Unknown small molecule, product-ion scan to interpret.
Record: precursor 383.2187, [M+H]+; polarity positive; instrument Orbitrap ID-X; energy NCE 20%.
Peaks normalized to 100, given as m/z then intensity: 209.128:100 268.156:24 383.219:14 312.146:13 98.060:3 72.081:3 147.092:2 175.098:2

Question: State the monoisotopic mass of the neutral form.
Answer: 382.2117
Question: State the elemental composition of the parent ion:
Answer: C20H27N6O2+
Question: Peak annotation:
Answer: 312.146 C16H18N5O2+; 268.156 C15H18N5+; 209.128 C11H17N2O2+
Question: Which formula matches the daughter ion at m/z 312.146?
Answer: C16H18N5O2+
Question: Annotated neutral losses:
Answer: C4H9N (pyrrolidine) to 312.146
Question: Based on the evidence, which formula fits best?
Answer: C20H26N6O2
Question: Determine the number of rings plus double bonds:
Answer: 11
Question: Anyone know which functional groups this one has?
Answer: amide, urea, pyridine, piperidine, pyrrolidine, pyrazole
Question: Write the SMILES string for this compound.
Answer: c1(NC(=O)C2CCCN(C(=O)N3CCCC3)C2)cnn(Cc2ccncc2)c1
